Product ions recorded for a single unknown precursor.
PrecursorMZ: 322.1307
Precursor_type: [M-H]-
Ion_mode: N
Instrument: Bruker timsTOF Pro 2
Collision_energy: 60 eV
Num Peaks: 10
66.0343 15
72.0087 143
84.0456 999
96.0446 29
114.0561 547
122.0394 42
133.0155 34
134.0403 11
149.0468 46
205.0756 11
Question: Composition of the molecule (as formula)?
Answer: C16H21NO6
Question: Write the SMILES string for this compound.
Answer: COc1ccc(C(CC(=O)O)NC(=O)C2CCCO2)cc1OC
